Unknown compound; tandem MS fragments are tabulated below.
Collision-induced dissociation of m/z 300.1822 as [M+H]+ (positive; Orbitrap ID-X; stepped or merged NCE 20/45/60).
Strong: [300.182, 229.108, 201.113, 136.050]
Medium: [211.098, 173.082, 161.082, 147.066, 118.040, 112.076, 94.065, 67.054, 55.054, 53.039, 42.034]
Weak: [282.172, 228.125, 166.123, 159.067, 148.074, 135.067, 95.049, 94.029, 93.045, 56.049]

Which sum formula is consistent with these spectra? C16H21N5O. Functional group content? amide, aniline nitrogen, piperidine, pyrimidine. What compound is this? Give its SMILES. O=C(NCC1CC1)C1CCCN(c2ncnc3[nH]ccc23)C1.
